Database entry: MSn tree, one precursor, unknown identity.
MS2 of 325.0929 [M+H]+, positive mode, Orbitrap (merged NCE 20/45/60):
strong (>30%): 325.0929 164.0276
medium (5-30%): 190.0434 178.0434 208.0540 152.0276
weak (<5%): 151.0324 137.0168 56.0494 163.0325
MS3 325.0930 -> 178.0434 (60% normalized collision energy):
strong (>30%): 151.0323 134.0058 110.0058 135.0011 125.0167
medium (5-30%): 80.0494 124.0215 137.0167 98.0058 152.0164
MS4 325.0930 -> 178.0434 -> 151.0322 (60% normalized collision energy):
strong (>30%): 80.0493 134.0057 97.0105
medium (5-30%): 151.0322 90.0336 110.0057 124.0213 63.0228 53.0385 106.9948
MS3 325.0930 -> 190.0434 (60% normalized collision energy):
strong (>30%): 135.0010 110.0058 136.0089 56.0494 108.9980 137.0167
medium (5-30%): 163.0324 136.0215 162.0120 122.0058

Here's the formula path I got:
C14H15F2N4OS+ -(C6H7F2NO)-> C8H8N3S+ -(CHN)-> C7H7N2S+
C14H15F2N4OS+ -(C5H7F2NO)-> C9H8N3S+
Question: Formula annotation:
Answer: C14H14F2N4OS
Question: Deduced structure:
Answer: N1(c2ncnc3ccsc23)CC(NC(=O)C2CC(F)(F)C2)C1
